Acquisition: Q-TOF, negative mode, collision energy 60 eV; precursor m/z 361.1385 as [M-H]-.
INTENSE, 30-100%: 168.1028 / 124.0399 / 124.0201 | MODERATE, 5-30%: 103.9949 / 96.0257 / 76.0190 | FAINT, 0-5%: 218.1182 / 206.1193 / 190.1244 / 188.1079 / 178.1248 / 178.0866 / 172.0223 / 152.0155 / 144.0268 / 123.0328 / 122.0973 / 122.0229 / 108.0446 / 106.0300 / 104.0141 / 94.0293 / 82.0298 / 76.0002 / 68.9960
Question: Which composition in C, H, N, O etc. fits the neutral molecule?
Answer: C16H21F3N2O4
Question: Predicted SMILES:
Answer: FC(F)(F)CN1CC(C(=O)N2C(C(=O)O)CC3CCCCC32)CC1=O
Question: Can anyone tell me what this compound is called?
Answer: 1-[5-oxo-1-(2,2,2-trifluoroethyl)pyrrolidine-3-carbonyl]-octahydro-1H-indole-2-carboxylic acid
